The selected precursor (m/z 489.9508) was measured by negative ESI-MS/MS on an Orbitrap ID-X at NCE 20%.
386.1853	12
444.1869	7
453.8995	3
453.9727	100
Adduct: [M+Cl]-
Formula: C16H11Cl3F3N3O3
Name: Pyr3
Smiles: CCOC(=O)c1cnn(-c2ccc(NC(=O)C(Cl)=C(Cl)Cl)cc2)c1C(F)(F)F
